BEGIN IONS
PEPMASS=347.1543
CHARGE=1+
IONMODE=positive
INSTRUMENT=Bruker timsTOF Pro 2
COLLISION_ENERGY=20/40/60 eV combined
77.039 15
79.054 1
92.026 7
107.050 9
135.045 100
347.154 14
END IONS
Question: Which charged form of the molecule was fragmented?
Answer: [M+H]+
Question: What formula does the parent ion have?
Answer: C17H23N4O2S+
Question: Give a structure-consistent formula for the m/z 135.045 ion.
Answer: C8H7O2+
Question: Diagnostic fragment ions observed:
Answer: 135.045 = methylenedioxybenzyl or methoxybenzoyl; 77.039 = phenyl
Question: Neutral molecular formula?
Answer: C17H22N4O2S
Question: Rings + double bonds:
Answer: 9
Question: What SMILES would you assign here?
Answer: CCc1nsc(N2CCCN(C(=O)c3ccc(OC)cc3)CC2)n1
